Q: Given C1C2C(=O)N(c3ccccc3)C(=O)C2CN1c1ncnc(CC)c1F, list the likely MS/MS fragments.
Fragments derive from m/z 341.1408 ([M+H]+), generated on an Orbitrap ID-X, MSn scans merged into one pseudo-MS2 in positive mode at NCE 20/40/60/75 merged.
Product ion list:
MZ         Height
85.0321    9
112.0429   9
127.0664   6
139.0538   12
154.0772   43
178.0774   8
326.1168   5
341.1402   100
